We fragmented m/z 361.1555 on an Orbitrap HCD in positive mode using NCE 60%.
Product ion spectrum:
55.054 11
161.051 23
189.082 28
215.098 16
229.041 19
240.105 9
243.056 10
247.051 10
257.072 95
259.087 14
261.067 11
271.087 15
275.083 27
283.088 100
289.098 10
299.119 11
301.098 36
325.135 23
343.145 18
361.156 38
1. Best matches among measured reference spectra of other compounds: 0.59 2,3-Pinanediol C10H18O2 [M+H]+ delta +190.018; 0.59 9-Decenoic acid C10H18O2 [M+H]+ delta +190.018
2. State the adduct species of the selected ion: [M+H]+
3. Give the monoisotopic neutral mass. 360.1485
4. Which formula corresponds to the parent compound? C19H21FN2O4
5. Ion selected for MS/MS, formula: C19H22FN2O4+
6. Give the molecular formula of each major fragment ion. 343.145 C19H20FN2O3+; 325.135 C19H18FN2O2+; 301.098 C16H14FN2O3+; 283.088 C16H12FN2O2+; 275.083 C14H12FN2O3+; 257.072 C14H10FN2O2+; 229.041 C12H6FN2O2+; 215.098 C13H12FN2+
7. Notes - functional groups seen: carboxylic acid, alcohol, aniline nitrogen, benzene ring, pyridine, piperidine, aryl fluoride
8. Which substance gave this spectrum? nadifloxacin
9. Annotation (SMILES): CC1CCc2c(N3CCC(O)CC3)c(F)cc3c(=O)c(C(=O)O)cn1c23
